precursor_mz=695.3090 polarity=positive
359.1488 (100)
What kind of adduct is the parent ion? [2M+Na]+. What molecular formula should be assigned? C19H20N4O2. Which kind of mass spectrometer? Bruker timsTOF Pro 2. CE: 20 eV. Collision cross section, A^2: 252.3.
